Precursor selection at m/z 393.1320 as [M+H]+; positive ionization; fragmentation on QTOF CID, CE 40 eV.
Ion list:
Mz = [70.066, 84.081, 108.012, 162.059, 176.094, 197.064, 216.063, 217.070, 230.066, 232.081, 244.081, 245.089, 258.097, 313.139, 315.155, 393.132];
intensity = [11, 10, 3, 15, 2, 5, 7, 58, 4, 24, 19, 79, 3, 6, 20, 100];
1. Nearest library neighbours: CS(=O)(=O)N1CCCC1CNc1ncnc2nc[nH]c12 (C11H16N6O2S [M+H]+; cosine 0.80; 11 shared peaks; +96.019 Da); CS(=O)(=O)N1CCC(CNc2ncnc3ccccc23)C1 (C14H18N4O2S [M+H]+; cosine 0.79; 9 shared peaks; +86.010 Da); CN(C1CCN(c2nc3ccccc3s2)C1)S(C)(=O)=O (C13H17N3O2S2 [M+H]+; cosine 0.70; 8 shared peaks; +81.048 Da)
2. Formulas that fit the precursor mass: C14H19F3N6O2S (+1.3 ppm), C9H14F6N10O (-2.3 ppm), C21H20ClF3N2 (-5.1 ppm), C12H21FN8O2S2 (+8.8 ppm), C12H21N6O7P (+9.7 ppm); 162 CHNOPSFCl formulas within 10 ppm
3. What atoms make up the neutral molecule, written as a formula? C14H19F3N6O2S
4. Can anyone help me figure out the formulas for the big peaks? 315.155 C13H18F3N6+; 232.081 C8H9F3N5+; 217.070 C8H8F3N4+
5. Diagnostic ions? 70.066 = pyrrolinium (proline/pyrrolidine immonium)
6. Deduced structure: Cc1c(NCC2CCCN2S(C)(=O)=O)nn2c(C(F)(F)F)nnc2c1C
